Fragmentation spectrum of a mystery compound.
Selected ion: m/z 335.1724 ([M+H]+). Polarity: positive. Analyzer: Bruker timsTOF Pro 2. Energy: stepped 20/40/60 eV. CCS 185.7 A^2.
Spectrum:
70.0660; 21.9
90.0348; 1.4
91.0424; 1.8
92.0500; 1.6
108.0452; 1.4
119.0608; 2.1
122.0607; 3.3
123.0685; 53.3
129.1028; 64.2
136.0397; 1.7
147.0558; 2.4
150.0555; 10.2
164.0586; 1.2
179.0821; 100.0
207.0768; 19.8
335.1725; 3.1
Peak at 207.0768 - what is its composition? C10H11N2O3+
m/z 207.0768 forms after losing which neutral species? C6H12N2O
Best-fit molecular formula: C16H22N4O4
Ring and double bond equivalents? 8
Structure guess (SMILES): C(=O)(NCC(=O)N1CCCC1C(=O)NC)c1cc(C)nc(OC)c1
Which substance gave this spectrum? 2-methoxy-6-methyl-N-{2-[2-(methylcarbamoyl)pyrrolidin-1-yl]-2-oxoethyl}pyridine-4-carboxamide
